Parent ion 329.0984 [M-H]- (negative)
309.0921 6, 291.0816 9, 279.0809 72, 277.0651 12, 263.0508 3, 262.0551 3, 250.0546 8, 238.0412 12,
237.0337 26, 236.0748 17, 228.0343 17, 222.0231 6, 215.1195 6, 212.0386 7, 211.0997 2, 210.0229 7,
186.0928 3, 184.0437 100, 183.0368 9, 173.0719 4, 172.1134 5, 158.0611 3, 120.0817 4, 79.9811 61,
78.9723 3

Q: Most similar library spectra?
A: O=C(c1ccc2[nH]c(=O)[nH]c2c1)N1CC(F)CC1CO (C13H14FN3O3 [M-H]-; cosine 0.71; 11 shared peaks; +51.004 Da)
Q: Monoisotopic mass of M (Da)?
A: 330.1050
Q: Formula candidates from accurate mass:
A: C14H19FN2O4S (+2.2 ppm), C16H21Cl2FN2 (-2.7 ppm), C12H27O4PS2 (-9.6 ppm); 72 CHNOPSFCl formulas within 10 ppm
Q: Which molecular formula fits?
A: C14H19FN2O4S
Q: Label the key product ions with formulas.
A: 279.0809 C13H15N2O3S-; 237.0337 C10H9N2O3S-; 236.0748 C12H14NO2S-; 184.0437 C8H10NO2S-; 79.9811 H2NO2S-
Q: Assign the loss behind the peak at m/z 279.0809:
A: CH3FO
Q: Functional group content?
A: amide; alcohol; sulfonamide; benzene ring; pyrrolidine
Q: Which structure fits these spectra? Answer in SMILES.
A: Cc1cc(S(N)(=O)=O)cc(C(=O)N2CC(F)CC2CO)c1C
Q: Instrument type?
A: Bruker timsTOF Pro 2
Q: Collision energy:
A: 40 eV
Q: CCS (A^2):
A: 173.6
